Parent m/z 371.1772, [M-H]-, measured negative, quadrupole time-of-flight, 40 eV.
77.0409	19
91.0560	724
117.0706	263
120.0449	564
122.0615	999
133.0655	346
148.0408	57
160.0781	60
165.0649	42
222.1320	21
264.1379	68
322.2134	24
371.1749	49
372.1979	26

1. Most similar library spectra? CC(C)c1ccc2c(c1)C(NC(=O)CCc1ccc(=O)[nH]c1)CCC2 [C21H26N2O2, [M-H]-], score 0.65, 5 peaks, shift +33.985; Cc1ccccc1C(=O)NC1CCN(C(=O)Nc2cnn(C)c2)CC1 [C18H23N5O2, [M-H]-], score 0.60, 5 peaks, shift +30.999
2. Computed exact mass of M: 372.1838
3. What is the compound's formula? C24H24N2O2
4. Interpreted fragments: 133.0655 C9H9O-, 122.0615 C7H8NO-, 120.0449 C7H6NO-, 117.0706 C9H9-, 91.0560 C7H7-
5. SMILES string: O=C(CCc1ccc(=O)[nH]c1)NC(c1ccccc1)C1CC1c1ccccc1
